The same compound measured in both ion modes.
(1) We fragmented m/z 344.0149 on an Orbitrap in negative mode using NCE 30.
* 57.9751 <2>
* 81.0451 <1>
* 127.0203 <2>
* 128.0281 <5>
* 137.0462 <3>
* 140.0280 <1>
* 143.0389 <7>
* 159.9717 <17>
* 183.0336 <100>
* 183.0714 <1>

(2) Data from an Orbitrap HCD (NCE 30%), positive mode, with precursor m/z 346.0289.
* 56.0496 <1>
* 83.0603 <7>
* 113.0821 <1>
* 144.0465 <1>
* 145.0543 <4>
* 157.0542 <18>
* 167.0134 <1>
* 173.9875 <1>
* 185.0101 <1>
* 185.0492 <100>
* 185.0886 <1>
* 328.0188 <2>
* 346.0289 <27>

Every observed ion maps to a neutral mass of 345.0222 from 344.0149 as [M-H]-; 345.0216 from 346.0289 as [M+H]+.
Formula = C12H13Cl2N5OS
Fragments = from the [M-H]- precursor, 128.0281 C4H6N3S-
Smiles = CCc1nnc(SCC(=O)Nc2cc(Cl)cc(Cl)c2)n1N
Name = 2-[(4-amino-5-ethyl-4H-1,2,4-triazol-3-yl)sulfanyl]-N-(3,5-dichlorophenyl)acetamide
